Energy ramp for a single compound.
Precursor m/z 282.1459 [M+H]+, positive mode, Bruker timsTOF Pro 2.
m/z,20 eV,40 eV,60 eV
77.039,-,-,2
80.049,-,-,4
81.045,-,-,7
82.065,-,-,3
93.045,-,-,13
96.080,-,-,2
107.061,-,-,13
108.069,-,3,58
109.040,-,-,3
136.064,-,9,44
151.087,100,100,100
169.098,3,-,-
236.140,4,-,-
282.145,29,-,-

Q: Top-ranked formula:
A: C13H19N3O4
Q: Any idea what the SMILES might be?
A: c1c(C(=O)N2CCOC(C(=O)O)C2)nn(C)c1C(C)C
Q: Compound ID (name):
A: 4-[1-methyl-5-(propan-2-yl)-1H-pyrazole-3-carbonyl]morpholine-2-carboxylic acid
